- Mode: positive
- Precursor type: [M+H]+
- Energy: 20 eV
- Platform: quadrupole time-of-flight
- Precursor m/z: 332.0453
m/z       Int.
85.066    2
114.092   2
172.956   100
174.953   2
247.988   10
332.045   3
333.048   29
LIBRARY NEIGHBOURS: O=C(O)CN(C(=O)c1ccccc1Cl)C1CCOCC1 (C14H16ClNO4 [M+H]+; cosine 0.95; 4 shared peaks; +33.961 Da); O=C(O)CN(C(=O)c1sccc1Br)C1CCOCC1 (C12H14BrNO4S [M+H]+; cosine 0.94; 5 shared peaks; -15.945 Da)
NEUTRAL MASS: 331.0378
CANDIDATE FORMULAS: C14H15Cl2NO4 (+0.6 ppm), C10H7F2N5O6 (+4.8 ppm), C7H12Cl2FN7O3 (+5.3 ppm), C11H12ClFN5O2P (-6.3 ppm), C9H11ClN7O3P (+9.3 ppm); 88 CHNOPSFCl formulas within 10 ppm
FORMULA: C14H15Cl2NO4
FRAGMENTS: 247.988 C9H8Cl2NO3+; 172.956 C7H3Cl2O+
SMILES: O=C(O)CN(C(=O)c1ccc(Cl)cc1Cl)C1CCOCC1
